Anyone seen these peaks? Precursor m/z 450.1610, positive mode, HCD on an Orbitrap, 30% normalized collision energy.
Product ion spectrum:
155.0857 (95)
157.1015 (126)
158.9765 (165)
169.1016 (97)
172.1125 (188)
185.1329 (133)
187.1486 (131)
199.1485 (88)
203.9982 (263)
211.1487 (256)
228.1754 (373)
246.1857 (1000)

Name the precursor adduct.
[M+H]+
State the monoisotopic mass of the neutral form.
449.1524
Possible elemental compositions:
C23H21ClFN7 (+1.4 ppm), C24H29Cl2NO3 (+2.8 ppm), C27H25ClFNO2 (-4.6 ppm); 110 CHNOPSFCl formulas within 5 ppm
What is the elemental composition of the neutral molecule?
C24H29Cl2NO3
Any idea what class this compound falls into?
Organoheterocyclic compounds / Tetrahydroisoquinolines
Top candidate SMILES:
CC1c2cccc(CCC(C)(C)O)c2CC(CO)N1C(=O)Cc1c(Cl)cccc1Cl
Identified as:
Mevidalen
